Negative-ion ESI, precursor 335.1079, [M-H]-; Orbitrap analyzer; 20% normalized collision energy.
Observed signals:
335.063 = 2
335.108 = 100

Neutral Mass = 336.1144
Formula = C16H20N2O4S
